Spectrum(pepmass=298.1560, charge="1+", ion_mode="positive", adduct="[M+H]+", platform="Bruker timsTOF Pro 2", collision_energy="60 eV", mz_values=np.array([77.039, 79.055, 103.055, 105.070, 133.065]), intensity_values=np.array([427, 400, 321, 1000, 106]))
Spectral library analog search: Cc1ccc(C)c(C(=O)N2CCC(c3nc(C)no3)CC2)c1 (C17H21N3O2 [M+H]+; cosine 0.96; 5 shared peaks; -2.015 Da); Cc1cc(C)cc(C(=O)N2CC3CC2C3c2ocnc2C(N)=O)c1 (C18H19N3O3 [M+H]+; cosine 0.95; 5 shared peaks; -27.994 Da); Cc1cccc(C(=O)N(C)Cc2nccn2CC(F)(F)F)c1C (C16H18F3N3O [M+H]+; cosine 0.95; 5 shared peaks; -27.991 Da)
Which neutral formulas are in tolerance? C9H21ClFN7O (+2.4 ppm), C17H19N3O2 (+3.4 ppm), C10H16FN9O (+8.5 ppm); 21 CHNOPSFCl formulas within 10 ppm
What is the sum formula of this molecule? C17H19N3O2
Which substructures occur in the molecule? amide; benzene ring; pyrimidine
Structure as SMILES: Cc1cccc(C(=O)NCc2cc(=O)[nH]c(C3CC3)n2)c1C
